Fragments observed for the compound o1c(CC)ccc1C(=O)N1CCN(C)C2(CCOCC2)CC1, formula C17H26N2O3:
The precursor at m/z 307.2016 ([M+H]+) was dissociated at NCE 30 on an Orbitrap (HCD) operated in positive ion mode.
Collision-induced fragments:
large: 180.1020 [C10H14NO2+]
medium: 109.0648 [C7H9O+] 166.0864 [C9H12NO2+] 197.1287 [C10H17N2O2+] 276.1600 [C16H22NO3+]
small: 67.0542 [C5H7+] 81.0698 [C6H9+] 123.0442 [C7H7O2+] 209.1288 [C11H17N2O2+] 307.2021 [C17H27N2O3+]
